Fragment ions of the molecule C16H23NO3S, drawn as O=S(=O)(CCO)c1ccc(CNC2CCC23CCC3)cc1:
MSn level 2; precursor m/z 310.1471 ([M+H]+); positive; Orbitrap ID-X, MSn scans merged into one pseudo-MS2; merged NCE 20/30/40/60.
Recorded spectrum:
51.0229: 11 = C4H3+
55.0541: 32 = C4H7+
65.0385: 10 = C5H5+
67.0540: 57 = C5H7+
91.0541: 26 = C7H7+
93.0697: 13 = C7H9+
95.0490: 12
95.0854: 100 = C7H11+
107.0491: 9
199.0423: 5 = C9H11O3S+
216.0693: 6 = C9H14NO3S+
310.1473: 13 = C16H24NO3S+
